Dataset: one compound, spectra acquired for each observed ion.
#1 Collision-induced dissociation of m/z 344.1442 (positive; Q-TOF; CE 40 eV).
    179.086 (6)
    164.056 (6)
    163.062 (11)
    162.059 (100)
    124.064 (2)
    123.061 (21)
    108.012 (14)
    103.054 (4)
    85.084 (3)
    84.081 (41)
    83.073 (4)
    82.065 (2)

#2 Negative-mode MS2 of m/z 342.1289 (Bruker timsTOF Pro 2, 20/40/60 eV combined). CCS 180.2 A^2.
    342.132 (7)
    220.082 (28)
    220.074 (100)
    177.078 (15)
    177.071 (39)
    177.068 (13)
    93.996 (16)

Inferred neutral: 343.1369 from 344.1442 as [M+H]+, 343.1362 from 342.1289 as [M-H]-
FORMULA: C15H22FN3O3S
FRAGMENTS: from the [M+H]+ precursor, 162.059 C6H12NO2S+, 123.061 C8H8F+, 108.012 C2H6NO2S+, 84.081 C5H10N+, 83.073 C5H9N+
SMILES: CS(=O)(=O)N1CCCC(NC(=O)NCCc2ccc(F)cc2)C1
